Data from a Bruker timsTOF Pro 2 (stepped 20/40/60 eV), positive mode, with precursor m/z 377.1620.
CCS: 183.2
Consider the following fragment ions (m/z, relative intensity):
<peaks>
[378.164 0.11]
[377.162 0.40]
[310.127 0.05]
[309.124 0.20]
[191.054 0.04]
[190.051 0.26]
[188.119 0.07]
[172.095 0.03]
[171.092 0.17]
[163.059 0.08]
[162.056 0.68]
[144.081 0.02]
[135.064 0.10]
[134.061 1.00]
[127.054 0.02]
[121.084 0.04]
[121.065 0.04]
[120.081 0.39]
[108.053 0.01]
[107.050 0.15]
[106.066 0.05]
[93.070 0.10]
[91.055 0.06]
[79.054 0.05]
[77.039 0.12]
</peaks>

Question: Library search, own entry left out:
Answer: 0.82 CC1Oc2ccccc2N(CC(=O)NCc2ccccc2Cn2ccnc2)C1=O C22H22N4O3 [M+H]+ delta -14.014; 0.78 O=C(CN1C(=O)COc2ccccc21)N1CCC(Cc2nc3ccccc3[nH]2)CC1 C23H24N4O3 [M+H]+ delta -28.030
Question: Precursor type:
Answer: [M+H]+
Question: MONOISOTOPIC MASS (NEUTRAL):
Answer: 376.1535
Question: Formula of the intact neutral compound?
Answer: C21H20N4O3
Question: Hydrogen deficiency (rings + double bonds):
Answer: 14
Question: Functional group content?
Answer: amide, lactam, benzene ring, pyrazole
Question: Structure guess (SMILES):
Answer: O=C(CN1C(=O)COc2ccccc21)NCc1ccccc1Cn1cccn1
